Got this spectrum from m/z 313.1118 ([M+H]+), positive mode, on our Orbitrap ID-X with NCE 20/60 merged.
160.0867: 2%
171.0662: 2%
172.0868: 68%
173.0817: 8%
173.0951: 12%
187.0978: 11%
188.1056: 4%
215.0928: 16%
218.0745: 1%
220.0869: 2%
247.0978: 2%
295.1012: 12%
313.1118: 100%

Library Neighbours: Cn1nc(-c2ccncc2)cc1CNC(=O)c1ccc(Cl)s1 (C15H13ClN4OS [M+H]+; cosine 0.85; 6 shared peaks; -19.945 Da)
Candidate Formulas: C16H16N4OS (+0.1 ppm), C14H18FN2O3P (+2.0 ppm), C8H20N6O3S2 (+2.2 ppm), C13H17FN4O2S (-3.5 ppm), C13H23ClFO3P (-3.9 ppm); 22 CHNOPSFCl formulas within 5 ppm
Formula: C16H16N4OS
Fragments: 295.1012 C16H15N4S+, 215.0928 C11H11N4O+, 188.1056 C10H12N4+, 187.0978 C10H11N4+, 173.0817 C9H9N4+, 172.0868 C10H10N3+
Smiles: Cn1nc(-c2ccncc2)cc1CNC(=O)Cc1cccs1
